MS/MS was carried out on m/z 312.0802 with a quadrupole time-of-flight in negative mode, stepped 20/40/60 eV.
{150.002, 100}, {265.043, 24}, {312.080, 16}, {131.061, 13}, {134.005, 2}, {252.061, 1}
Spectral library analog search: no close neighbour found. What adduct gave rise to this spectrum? [M-H]-. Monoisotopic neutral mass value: 313.0885. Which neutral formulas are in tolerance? C13H13F2N3O4 (+0.2 ppm), C16H15N3O2S (-3.3 ppm), C13H17Cl2N5 (+4.4 ppm); 54 CHNOPSFCl formulas within 10 ppm. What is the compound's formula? C16H15N3O2S. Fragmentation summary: 265.043 C15H9N2OS-; 150.002 C7H4NOS-; 131.061 C8H7N2-. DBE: 11. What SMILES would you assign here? CONC(=O)c1ccccc1SCc1cn2ccccc2n1.
